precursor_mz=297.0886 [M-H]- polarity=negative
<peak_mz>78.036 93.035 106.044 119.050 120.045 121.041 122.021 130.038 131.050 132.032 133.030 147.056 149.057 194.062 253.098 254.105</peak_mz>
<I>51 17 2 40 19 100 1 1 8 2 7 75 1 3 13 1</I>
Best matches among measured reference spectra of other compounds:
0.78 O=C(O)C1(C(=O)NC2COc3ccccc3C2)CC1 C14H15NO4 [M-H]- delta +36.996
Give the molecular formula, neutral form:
C16H14N2O4
Which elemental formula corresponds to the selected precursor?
C16H13N2O4-
Best-matching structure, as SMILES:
O=C(NC1COc2ccccc2C1)c1ccc(C(=O)O)nc1
MS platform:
Bruker timsTOF Pro 2
Energy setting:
40 eV
CCS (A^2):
169.1
